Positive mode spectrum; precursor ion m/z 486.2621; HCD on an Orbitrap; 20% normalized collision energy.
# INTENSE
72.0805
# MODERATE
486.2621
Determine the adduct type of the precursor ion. [M+H]+
Neutral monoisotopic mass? 485.2539
From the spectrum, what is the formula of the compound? C27H31N7O2
Can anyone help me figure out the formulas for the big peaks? 72.0805 C4H10N+
Can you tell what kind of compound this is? Anilides
Resolved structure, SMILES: C=CC(=O)Nc1cc(Nc2nccc(-c3c[nH]c4ccccc34)n2)c(OC)cc1N(C)CCN(C)C
